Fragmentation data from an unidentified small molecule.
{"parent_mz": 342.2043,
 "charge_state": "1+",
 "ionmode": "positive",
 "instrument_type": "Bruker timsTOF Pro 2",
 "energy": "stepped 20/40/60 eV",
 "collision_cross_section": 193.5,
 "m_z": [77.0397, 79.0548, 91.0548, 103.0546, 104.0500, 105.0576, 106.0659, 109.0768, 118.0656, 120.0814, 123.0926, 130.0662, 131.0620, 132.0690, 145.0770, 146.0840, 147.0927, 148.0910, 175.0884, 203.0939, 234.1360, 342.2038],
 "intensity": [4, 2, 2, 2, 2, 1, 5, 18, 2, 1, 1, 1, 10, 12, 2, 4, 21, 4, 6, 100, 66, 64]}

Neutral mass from [M+H]+: 342.2043 - 1.0073 = 341.1970 Da.
A 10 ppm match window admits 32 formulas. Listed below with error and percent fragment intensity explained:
C17H23N7O +1.8 ppm, 98%
C17H31N3S2 +3.2 ppm, 93%
C12H23F4N7 +5.6 ppm, 77%
C16H27N3O5 +5.7 ppm, 91%
Fragment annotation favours C17H23N7O, with a +1.8 ppm error and RDBE of 10.
Assign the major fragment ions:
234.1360 C11H16N5O+, loss of C6H8N2
203.0939 C10H11N4O+, loss of C7H13N3
109.0768 C6H9N2+, loss of C11H15N5O
Fragment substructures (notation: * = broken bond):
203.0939 *C(=O)c1cc(-c2c(C)nn(C)c2C)n[nH]1
Hence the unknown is Cc1nn(C)c(C)c1-c1cc(C(=O)N(C)C(C)c2cnn(C)c2)[nH]n1, corresponding to C17H23N7O.
